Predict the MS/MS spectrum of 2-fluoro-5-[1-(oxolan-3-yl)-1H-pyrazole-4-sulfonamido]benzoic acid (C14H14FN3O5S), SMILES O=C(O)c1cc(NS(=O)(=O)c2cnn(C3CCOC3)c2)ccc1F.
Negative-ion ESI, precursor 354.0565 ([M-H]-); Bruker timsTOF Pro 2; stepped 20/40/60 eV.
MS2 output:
67.029	4
107.061	2
109.033	5
110.040	4
129.984	10
137.072	17
201.034	6
240.025	100
280.056	10
310.067	28
354.056	71
Collision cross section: 179.1
